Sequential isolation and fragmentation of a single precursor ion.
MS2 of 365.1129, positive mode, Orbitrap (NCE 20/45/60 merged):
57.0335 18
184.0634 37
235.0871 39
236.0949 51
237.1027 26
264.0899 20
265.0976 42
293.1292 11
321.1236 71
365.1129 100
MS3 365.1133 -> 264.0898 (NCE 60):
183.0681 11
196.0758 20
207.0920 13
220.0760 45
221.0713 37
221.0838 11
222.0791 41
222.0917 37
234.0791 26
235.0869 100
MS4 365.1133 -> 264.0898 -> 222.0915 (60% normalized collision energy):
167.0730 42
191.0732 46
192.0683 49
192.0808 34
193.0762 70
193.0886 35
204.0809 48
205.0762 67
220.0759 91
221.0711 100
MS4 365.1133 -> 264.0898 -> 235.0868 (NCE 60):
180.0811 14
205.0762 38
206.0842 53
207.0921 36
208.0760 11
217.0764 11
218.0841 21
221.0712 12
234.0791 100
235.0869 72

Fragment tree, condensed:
C20H17N2O5+ -(C4H5O3)-> C16H12N2O2+ -(CNO)-> C15H12NO+
C20H17N2O5+ -(C4H5O3)-> C16H12N2O2+ -(CHO)-> C15H11N2O+
Adduct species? [M+H]+
Which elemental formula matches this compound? C20H16N2O5
Natural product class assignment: Alkaloids / Tryptophan alkaloids / Pyrroloquinoline alkaloids
Suggested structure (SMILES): O1Cc2c(cc3n(c2=O)Cc2cc4cc(O)ccc4nc2-3)C(O)(CC)C1=O
Exam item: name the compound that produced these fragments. 10-Hydroxycamptothecin
Taxonomic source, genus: Camptotheca
